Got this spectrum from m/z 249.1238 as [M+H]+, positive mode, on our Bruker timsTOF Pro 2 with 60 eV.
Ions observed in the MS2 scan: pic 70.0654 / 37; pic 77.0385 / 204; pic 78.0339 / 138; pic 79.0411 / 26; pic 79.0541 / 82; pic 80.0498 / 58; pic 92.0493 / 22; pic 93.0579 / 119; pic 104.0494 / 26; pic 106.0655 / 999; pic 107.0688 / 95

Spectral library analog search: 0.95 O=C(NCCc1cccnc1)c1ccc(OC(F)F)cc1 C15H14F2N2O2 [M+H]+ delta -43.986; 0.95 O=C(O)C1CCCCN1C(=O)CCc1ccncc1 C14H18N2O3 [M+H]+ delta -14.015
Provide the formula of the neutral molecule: C13H16N2O3
Which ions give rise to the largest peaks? 106.0655 C7H8N+, 93.0579 C6H7N+, 80.0498 C5H6N+, 78.0339 C5H4N+, 77.0385 C6H5+, 70.0654 C4H8N+
Which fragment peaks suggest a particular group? 70.0654 = pyrrolinium (proline/pyrrolidine immonium)
Structure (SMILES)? O=C(O)C1CCCN1C(=O)CCc1ccncc1
